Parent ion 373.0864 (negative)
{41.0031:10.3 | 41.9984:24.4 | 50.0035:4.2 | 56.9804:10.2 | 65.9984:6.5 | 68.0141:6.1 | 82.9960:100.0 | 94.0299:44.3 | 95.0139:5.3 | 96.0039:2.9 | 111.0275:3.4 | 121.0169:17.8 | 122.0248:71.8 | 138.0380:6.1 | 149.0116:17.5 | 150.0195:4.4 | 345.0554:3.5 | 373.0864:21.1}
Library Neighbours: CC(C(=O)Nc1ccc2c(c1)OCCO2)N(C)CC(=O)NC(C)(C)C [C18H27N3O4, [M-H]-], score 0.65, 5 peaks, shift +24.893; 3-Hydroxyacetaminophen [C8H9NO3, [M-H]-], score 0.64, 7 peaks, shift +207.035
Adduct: [M-H]-
Formula: C18H18N2O5S
Precursor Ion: C18H17N2O5S-
Smiles: O=C(Nc1ccc2c(c1)OCCO2)C1COCC(=O)N1Cc1cccs1
Instrument: Orbitrap ID-X, MSn scans merged into one pseudo-MS2
Collision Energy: NCE 20/40/45/60 merged
